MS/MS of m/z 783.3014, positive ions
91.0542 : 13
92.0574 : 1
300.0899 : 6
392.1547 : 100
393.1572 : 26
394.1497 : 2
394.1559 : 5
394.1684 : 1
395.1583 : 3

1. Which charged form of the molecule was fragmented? [2M+H]+
2. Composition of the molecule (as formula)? C21H21N5OS
3. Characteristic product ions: 91.0542 = benzyl/tropylium
4. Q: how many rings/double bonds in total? 14
5. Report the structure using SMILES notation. C1CN(c2nnc(SCc3ccc(C#N)cc3)n2Cc2ccccc2)CCO1
6. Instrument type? Bruker timsTOF Pro 2
7. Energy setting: 40 eV
8. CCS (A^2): 269.0
